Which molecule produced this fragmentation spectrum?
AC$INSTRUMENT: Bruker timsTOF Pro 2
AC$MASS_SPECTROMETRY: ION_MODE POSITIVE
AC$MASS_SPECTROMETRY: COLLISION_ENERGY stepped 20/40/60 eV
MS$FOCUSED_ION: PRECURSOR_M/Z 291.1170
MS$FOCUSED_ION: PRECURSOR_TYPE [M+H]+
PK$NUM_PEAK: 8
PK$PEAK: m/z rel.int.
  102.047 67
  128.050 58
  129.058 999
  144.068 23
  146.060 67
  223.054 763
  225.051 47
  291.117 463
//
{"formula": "C15H18N2O2S", "smiles": "CC(C1CC1)N(C)S(=O)(=O)c1cccc2ccncc12", "name": "N-(1-cyclopropylethyl)-N-methylisoquinoline-8-sulfonamide"}
